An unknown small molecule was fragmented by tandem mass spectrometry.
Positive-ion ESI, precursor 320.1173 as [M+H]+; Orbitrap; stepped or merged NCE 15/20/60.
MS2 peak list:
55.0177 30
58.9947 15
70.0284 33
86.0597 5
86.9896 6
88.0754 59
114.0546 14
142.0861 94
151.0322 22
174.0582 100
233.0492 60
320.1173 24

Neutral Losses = C4H9NO (morpholine) to 233.0492
Formula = C14H17N5O2S
Smiles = O=C(CCSc1nnnn1-c1ccccc1)N1CCOCC1
Name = 4-{3-[(1-phenyl-1H-tetrazol-5-yl)thio]propanoyl}morpholine
